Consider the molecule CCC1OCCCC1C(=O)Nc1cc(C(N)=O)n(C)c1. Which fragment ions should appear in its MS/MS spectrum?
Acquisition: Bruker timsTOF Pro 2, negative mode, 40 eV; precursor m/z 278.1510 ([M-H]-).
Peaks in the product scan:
95.062 (9), 99.044 (3), 107.025 (27), 121.041 (11), 123.044 (52), 132.020 (2), 138.068 (5), 150.031 (100), 191.082 (4), 205.135 (5), 278.152 (3)
CCS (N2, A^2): 174.3
